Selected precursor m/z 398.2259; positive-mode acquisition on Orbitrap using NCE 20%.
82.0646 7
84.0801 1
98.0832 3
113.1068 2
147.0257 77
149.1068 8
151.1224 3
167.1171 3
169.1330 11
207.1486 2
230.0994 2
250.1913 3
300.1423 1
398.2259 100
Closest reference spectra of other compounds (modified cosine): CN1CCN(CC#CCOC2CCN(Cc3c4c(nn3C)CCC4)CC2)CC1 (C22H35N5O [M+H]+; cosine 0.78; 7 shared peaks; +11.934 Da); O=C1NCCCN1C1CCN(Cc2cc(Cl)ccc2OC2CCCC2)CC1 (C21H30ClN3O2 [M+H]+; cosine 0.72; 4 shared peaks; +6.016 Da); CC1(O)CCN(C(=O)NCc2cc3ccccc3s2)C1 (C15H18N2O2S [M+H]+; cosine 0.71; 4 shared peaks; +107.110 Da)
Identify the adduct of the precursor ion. [M+H]+
Formulas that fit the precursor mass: C23H31N3OS (-0.4 ppm), C15H30ClF2N7O (+4.5 ppm), C21H36NO2PS (-4.6 ppm); 28 CHNOPSFCl formulas within 5 ppm
From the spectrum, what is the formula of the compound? C23H31N3OS
Identify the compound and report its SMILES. CN1CCN(CC#CCOC2CCN(Cc3csc4ccccc34)CC2)CC1
Identity: 1-[4-({1-[(1-benzothiophen-3-yl)methyl]piperidin-4-yl}oxy)but-2-yn-1-yl]-4-methylpiperazine
